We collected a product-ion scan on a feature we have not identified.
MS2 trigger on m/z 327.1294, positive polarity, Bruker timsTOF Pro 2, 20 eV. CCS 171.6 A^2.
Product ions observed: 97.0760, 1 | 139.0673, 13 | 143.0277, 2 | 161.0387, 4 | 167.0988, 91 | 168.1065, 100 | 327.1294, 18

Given [M+H]+, one obtains M = 327.1294 - 1.0073 = 326.1221 Da.
Elemental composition C14H19FN4O2S (+2.6 ppm, RDBE 7), picked from 55 formulas within 10 ppm.
Fragment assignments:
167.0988 C9H12FN2+, loss of C5H8N2O2S
139.0673 C7H8FN2+, loss of C7H12N2O2S
Substructures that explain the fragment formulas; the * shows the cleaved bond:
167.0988 *Nc1c(F)cccc1NCCC
139.0673 *CNc1cccc(F)c1N*
Hit: N-[2-fluoro-6-(propylamino)phenyl]-1,2-dimethyl-1H-imidazole-4-sulfonamide, C14H19FN4O2S, CCCNc1cccc(F)c1NS(=O)(=O)c1cn(C)c(C)n1
